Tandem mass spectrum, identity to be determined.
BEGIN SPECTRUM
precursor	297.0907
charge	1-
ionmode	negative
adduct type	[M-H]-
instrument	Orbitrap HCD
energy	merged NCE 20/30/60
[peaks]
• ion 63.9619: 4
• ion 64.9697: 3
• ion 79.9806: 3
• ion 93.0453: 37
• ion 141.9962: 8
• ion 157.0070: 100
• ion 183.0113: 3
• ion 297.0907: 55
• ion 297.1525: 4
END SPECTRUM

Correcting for [M-H]-, the parent compound comes out at 297.0907 + 1.0073 = 298.0980 Da.
Within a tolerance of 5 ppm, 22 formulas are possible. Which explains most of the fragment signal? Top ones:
C8H19ClN6O2S +0.3 ppm, 98%
C12H20ClFO5 -1.2 ppm, 63%
C13H18N2O4S -2.5 ppm, 100%
C11H12F2N6O2 -3.4 ppm, 25%
Consensus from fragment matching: C13H18N2O4S (-2.5 ppm error, RDBE 6).
Identify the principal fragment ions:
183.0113 C8H7O3S-, loss of C5H10N2O
157.0070 C5H5N2O2S-, loss of C8H12O2
141.9962 C5H4NO2S-, loss of C8H13NO2
79.9806 H2NO2S-, loss of C13H15NO2
63.9619 O2S-, loss of C13H17N2O2
Candidate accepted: O=C(O)C1CCC(CNS(=O)(=O)c2cccnc2)CC1, C13H18N2O4S.
